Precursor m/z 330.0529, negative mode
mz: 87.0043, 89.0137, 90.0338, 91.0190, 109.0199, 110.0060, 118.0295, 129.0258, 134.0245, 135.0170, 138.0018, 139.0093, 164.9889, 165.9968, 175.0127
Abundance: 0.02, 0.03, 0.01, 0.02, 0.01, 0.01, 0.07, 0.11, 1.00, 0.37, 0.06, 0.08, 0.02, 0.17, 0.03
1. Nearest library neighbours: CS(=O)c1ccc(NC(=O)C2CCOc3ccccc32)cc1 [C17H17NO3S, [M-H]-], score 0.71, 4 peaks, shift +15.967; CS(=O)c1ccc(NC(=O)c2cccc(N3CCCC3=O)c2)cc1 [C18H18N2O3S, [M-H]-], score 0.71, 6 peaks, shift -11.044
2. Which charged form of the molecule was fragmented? [M-H]-
3. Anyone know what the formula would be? C13H12F3N3O2S
4. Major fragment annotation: 165.9968 C7H4NO2S-; 138.0018 C6H4NOS-; 135.0170 C4H2F3N2-; 129.0258 C5H3F2N2-; 118.0295 C7H4NO-; 89.0137 C5HN2-
5. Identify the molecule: N-(3-methanesulfinylphenyl)-2-[3-(trifluoromethyl)-1H-pyrazol-1-yl]acetamide
6. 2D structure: CS(=O)c1cccc(NC(=O)Cn2ccc(C(F)(F)F)n2)c1
7. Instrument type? Bruker timsTOF Pro 2
8. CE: 60 eV
9. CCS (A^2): 194.7
